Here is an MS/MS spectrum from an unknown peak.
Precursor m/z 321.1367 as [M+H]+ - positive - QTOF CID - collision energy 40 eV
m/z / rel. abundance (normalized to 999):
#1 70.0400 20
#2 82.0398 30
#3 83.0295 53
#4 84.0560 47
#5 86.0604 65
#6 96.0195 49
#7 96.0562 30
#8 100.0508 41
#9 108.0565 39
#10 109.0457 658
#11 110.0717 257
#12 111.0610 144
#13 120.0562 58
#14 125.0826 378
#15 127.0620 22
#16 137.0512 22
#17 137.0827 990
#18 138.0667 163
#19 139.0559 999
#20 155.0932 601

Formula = C15H17FN4O3
Rdbe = 9
Smiles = C1(c2ncn[nH]2)OCCC1NC(=O)Cc1cc(F)ccc1OC
